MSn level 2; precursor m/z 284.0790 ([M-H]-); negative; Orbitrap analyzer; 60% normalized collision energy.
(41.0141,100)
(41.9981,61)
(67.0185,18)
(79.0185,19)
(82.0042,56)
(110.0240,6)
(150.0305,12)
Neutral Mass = 285.0862
Formula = C13H11N5O3
Precursor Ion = C13H10N5O3-
Smiles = O=C(NCc1ccccn1)Nc1nnc(-c2ccco2)o1
